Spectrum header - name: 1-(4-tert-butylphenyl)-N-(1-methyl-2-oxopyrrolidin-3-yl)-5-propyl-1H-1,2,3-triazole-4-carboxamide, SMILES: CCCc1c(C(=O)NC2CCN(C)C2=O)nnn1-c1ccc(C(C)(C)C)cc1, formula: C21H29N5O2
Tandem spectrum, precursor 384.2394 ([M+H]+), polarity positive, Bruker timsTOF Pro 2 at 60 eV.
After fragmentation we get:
5–30 %:
91.055	105.070	129.058	130.065	143.073	160.113
> 30 %:
186.092	202.159
Ion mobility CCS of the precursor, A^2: 206.9
